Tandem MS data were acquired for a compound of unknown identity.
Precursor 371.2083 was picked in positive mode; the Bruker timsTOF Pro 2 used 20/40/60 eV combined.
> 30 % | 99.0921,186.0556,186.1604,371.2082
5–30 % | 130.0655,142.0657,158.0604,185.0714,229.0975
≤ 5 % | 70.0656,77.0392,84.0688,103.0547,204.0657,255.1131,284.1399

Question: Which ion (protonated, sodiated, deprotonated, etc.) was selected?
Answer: [M+H]+
Question: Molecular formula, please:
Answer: C20H26N4O3
Question: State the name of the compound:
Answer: 2-[4-(4-hydroxy-8-methylquinoline-3-carbonyl)piperazin-1-yl]-N-(propan-2-yl)acetamide
Question: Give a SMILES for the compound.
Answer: Cc1cccc2c(O)c(C(=O)N3CCN(CC(=O)NC(C)C)CC3)cnc12
